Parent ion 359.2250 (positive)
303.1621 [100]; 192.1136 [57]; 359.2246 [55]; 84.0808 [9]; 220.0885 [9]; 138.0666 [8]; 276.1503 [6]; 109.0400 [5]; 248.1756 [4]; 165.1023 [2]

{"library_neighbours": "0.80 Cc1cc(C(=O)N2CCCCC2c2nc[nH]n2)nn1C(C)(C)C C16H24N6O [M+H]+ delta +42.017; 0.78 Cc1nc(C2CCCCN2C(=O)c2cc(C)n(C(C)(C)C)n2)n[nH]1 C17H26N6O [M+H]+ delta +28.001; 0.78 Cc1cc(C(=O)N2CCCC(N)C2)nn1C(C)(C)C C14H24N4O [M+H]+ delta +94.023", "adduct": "[M+H]+", "formula": "C20H27FN4O", "fragments": "303.1621 C16H20FN4O+, 192.1136 C10H14N3O+, 138.0666 C6H8N3O+, 109.0400 C5H5N2O+, 84.0808 C5H10N+", "diagnostic_ions": "84.0808 = tetrahydropyridinium (piperidine type)", "smiles": "c1c(C(=O)N2CCC(Nc3ccccc3F)CC2)nn(C(C)(C)C)c1C", "instrument": "Bruker timsTOF Pro 2", "collision_energy": "20 eV", "ccs": "194.8"}
